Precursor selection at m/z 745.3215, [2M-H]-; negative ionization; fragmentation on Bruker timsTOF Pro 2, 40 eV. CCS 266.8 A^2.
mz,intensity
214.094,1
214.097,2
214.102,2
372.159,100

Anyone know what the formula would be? C20H19N7O. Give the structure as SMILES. Cc1ccc(-n2nc(C(=O)NC(c3ccccc3)c3nnn[nH]3)cc2C)cc1.
